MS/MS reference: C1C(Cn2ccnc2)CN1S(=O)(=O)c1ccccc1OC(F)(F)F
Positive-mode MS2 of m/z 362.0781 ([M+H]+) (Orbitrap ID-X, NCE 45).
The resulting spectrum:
strong (>30%): 69.0446 [C3H5N2+] 109.0759 [C6H9N2+] 123.0351 224.9827 [C7H4F3O3S+] 362.0773 [C14H15F3N3O3S+]
medium (5-30%): 68.0493 [C4H6N+] 111.0239 158.0173
